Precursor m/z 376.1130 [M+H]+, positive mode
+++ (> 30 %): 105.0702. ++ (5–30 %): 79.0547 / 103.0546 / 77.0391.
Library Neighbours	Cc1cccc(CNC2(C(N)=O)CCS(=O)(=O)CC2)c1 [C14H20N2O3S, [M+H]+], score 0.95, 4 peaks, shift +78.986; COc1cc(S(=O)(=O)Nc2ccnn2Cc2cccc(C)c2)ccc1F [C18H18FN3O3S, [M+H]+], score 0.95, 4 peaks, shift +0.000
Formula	C18H18FN3O3S
Groups	methoxy; sulfonamide; benzene ring; pyrazole; aryl fluoride
Smiles	c1cnn(Cc2ccc(C)cc2)c1NS(=O)(=O)c1ccc(F)c(OC)c1
Instrument	Bruker timsTOF Pro 2
Collision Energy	60 eV
Ccs	186.9
